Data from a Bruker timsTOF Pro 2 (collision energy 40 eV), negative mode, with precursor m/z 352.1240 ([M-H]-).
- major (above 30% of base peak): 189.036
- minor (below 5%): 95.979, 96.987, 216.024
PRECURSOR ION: C18H18N5OS-
FORMULA: C18H19N5OS
RDBE: 12
SMILES: CSc1cnn(-c2ccccc2)c1NC(=O)NC(C)c1ccccn1
